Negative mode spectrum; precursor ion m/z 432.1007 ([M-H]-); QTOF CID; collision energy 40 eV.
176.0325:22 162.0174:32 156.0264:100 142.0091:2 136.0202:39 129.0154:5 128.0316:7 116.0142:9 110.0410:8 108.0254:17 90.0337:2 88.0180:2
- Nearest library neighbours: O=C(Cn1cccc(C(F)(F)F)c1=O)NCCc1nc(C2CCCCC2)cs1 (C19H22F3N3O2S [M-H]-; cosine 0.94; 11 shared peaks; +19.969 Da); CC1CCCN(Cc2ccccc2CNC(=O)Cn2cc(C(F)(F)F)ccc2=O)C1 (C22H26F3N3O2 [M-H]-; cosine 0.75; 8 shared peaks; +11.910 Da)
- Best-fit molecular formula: C21H18F3N3O2S
- Assign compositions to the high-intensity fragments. 176.0325 C7H5F3NO-, 162.0174 C6H3F3NO-, 156.0264 C7H4F2NO-, 136.0202 C7H3FNO-, 129.0154 C6H3F2O-, 128.0316 C6H4F2N-, 116.0142 C7H2NO-
- Detected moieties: amide, benzene ring, pyridine, thiazole, trifluoromethyl
- Proposed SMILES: O=C(Cn1cccc(C(F)(F)F)c1=O)NC1CCCc2nc(-c3ccccc3)sc21
